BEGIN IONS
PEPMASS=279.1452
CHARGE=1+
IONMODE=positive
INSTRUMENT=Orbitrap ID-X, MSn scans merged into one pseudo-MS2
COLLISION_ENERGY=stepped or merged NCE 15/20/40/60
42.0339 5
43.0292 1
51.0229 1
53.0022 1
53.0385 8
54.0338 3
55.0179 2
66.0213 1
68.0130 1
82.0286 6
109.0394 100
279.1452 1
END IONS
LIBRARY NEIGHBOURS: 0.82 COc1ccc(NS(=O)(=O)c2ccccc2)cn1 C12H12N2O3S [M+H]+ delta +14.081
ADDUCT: [M+H]+
NEUTRAL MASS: 278.1379
FORMULA: C13H18N4O3
PRECURSOR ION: C13H19N4O3+
FRAGMENTS: 109.0394 C5H5N2O+, 82.0286 C4H4NO+, 53.0385 C4H5+, 42.0339 C2H4N+
GROUPS: amide; imide; pyrazole
SMILES: CCCN(C(=O)c1cnn(C)c1)C1CC(=O)N(C)C1=O
